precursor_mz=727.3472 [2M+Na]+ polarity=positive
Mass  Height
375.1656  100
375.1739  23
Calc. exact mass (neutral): 352.1787
Predicted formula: C21H24N2O3
Instrument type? Bruker timsTOF Pro 2
CE: 20 eV
Collision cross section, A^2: 258.3
